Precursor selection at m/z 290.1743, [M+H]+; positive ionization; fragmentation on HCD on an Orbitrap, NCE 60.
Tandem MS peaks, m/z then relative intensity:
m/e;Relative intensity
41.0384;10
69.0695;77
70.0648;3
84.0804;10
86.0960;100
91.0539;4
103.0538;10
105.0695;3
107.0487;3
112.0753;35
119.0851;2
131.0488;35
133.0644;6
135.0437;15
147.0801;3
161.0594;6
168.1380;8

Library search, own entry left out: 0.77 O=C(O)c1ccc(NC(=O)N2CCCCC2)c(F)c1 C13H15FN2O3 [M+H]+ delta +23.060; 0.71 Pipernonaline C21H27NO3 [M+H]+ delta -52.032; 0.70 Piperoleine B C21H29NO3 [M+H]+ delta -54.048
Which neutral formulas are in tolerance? C11H24N5O2P (+0.9 ppm), C7H21F2N7O3 (-1.3 ppm), C12H23F4NO2 (+1.8 ppm), C15H25F2NS (-1.9 ppm), C17H23NO3 (-2.7 ppm); 7 CHNOPSFCl formulas within 5 ppm
From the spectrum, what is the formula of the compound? C17H23NO3
Any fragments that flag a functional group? 135.0437 = methylenedioxybenzyl or methoxybenzoyl, 91.0539 = benzyl/tropylium, 84.0804 = tetrahydropyridinium (piperidine type)
Is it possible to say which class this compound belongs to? Organoheterocyclic compounds > Benzodioxoles
Natural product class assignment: Alkaloids / Lysine alkaloids / Piperidine alkaloids
Proposed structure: O=C(CCCCc1ccc2c(c1)OCO2)N1CCCCC1
Library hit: Tetrahydropiperine
